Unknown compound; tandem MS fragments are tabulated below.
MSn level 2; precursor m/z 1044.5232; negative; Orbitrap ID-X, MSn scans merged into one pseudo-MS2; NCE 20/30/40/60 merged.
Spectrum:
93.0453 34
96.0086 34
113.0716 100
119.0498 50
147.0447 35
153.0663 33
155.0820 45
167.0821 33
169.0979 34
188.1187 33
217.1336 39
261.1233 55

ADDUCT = [M-H]-
FORMULA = C50H71N13O12
NAME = Angiotensin ii
SMILES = CCC(C)C(NC(=O)C(Cc1ccc(O)cc1)NC(=O)C(NC(=O)C(CCCN=C(N)N)NC(=O)C(N)CC(=O)O)C(C)C)C(=O)NC(Cc1cnc[nH]1)C(=O)N1CCCC1C(=O)NC(Cc1ccccc1)C(=O)O
